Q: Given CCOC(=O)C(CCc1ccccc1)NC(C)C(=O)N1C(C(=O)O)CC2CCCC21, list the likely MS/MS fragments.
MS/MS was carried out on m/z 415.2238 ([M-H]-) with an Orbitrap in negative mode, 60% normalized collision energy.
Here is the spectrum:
154.087,100|166.123,17|91.055,16|95.037,14|55.018,6|186.092,5|158.097,4|43.018,3|41.003,3
